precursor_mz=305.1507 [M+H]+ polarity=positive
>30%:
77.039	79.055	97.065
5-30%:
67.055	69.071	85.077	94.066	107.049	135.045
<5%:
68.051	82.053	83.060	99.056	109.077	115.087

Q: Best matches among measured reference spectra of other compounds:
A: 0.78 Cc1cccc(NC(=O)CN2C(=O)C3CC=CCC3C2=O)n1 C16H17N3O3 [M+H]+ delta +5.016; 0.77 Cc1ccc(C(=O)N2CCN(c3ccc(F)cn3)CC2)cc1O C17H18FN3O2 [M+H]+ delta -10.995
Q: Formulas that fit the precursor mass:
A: C11H23F3N2O2S (+0.6 ppm), C15H25ClO4 (-2.3 ppm), C16H20N2O4 (+3.7 ppm), C14H17FN6O (-4.5 ppm), C12H24F3O3P (+6.3 ppm); 31 CHNOPSFCl formulas within 10 ppm
Q: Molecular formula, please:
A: C16H20N2O4
Q: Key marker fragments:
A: 77.039 = phenyl
Q: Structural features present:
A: phenol, methoxy, benzene ring
Q: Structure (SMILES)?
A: COCC1(c2noc(-c3cccc(C)c3O)n2)CCCCO1
Q: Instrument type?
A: Bruker timsTOF Pro 2
Q: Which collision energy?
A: 60 eV
Q: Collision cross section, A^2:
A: 169.8
